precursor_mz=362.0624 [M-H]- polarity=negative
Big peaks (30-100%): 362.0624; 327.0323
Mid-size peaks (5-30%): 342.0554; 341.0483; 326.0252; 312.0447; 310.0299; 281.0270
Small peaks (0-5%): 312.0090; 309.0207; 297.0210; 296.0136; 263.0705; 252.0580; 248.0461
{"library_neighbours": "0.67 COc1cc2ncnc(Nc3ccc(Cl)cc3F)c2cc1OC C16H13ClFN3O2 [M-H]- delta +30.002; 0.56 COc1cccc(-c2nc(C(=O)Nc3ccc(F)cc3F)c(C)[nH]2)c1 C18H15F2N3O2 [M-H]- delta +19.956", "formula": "C16H14FN3O4S", "groups": "methoxy; sulfonamide; benzene ring; aryl fluoride", "smiles": "COc1cc(F)c(S(=O)(=O)Nc2cnc3ccccc3n2)cc1OC", "instrument": "Bruker timsTOF Pro 2", "collision_energy": "20 eV", "ccs": "179.2"}
